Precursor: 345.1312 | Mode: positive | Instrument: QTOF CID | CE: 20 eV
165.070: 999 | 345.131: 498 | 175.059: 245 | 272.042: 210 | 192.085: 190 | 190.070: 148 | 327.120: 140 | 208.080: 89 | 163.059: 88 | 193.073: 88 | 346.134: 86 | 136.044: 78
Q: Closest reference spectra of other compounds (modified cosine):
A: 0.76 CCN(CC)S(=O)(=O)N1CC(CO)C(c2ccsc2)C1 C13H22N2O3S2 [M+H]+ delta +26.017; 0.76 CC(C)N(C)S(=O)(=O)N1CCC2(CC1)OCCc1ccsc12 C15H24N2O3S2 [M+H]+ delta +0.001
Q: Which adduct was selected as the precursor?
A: [M+H]+
Q: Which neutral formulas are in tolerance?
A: C14H20F4O5 (-2.2 ppm), C15H24N2O3S2 (+3.2 ppm), C15H24F4S2 (-4.7 ppm), C13H26FO5PS (+4.8 ppm), C15H19ClF2N4O (+6.9 ppm); 76 CHNOPSFCl formulas within 10 ppm
Q: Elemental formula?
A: C15H24N2O3S2
Q: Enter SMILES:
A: CCN(CC)S(=O)(=O)N1CCC2(CC1)OCCc1ccsc12
Q: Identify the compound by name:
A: N,N-diethyl-4',5'-dihydrospiro[piperidine-4,7'-thieno[2,3-c]pyran]-1-sulfonamide
